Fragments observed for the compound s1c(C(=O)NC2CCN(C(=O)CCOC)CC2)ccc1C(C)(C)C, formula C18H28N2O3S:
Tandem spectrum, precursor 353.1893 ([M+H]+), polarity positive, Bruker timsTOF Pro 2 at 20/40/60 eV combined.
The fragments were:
strong (>30%): 167.0534 353.1901
medium (5-30%): 105.0707 106.0781 124.0350 139.0584 152.0299 169.0500 267.1529
weak (<5%): 84.0811 91.0549 213.1240 321.1624
Ion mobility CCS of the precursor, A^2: 190.8
